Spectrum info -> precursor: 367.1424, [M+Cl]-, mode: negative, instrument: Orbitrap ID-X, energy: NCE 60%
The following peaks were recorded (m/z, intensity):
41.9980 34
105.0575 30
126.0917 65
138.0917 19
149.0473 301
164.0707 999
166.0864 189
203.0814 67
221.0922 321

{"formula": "C18H24N2O4", "groups": "ester, amide, methoxy, benzene ring", "smiles": "COC(=O)c1ccc(NC(=O)CNC(=O)C2CCCCC2)c(C)c1"}
